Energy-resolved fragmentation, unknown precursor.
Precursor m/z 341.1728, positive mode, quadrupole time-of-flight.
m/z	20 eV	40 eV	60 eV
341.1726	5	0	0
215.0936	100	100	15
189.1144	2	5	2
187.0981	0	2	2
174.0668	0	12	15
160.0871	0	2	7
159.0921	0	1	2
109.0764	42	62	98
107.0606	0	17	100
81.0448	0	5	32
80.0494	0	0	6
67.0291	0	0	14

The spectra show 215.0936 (C11H11N4O+) as the strongest signal at low energy, with 107.0606 (C6H7N2+) taking its place at high energy.
1. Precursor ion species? [M+H]+
2. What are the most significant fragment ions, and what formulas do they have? 215.0936 C11H11N4O+; 109.0764 C6H9N2+; 107.0606 C6H7N2+; 81.0448 C4H5N2+; 67.0291 C3H3N2+
3. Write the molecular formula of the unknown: C17H20N6O2
4. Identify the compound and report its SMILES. Cc1cc(C)nc(-n2cc(C(=O)OCCCn3cccn3)c(C)n2)n1
